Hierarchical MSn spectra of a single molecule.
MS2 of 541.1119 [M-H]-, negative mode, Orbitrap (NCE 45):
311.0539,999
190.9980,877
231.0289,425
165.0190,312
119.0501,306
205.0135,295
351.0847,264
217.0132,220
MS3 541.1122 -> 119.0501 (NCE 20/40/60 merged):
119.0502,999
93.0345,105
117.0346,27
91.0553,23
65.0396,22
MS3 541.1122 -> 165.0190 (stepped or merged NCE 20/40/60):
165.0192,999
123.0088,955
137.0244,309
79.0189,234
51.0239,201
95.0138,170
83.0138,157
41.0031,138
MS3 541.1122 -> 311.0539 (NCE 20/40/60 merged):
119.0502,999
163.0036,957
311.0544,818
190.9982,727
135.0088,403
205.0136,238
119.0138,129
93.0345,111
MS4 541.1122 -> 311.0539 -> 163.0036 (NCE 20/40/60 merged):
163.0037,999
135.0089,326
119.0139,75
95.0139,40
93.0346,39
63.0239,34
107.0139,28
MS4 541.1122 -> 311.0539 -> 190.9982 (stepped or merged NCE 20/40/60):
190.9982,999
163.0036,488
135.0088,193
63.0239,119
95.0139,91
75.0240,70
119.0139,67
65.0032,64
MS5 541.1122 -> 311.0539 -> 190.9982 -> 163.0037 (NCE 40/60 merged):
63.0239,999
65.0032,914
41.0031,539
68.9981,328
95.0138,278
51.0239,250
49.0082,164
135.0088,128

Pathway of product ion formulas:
C30H21O10- -(C22H14O9)-> C8H7O-
C30H21O10- -(C22H16O6)-> C8H5O4-
C30H21O10- -(C13H10O4)-> C17H11O6- -(C9H8O2)-> C8H3O4-
- Which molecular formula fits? C30H22O10
- Biosynthetic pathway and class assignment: Shikimates and Phenylpropanoids > Flavonoids
- Compound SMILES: Oc1ccc(C2CC(=O)c3c(O)cc(O)c(-c4c(O)cc5c(c4O)C(=O)CC(c4ccc(O)cc4)O5)c3O2)cc1
- Compound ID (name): Rhusflavone
- From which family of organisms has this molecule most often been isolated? Anacardiaceae
